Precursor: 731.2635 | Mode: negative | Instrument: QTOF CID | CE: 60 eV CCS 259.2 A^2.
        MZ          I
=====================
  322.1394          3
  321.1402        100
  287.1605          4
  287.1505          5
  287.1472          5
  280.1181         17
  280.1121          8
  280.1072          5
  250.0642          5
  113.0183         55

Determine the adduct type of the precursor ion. [2M-H]-. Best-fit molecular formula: C16H22N4O4S. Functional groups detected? carboxylic acid, amide, urea, piperidine, pyrrolidine, thiazole. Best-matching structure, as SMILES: O=C(O)c1csc(CNC(=O)C2CCCN(C(=O)N3CCCC3)C2)n1.
